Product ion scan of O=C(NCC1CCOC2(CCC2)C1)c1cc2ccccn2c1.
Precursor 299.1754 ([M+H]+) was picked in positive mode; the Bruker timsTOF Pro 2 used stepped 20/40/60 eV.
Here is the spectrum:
{"mz": [89.0386,116.0498,118.0648,138.1283,144.0449,299.1755], "intensity": [0.11,0.43,0.03,0.04,1.00,0.10]}
